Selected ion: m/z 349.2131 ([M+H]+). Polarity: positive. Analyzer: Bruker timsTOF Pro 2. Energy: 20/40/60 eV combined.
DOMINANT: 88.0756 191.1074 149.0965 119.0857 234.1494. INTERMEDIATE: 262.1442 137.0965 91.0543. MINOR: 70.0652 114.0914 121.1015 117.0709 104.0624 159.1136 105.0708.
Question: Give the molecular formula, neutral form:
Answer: C19H28N2O4
Question: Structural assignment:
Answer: Cc1cc(C)c(C)c(OCCC(=O)NC(C)C(=O)N2CCOCC2)c1
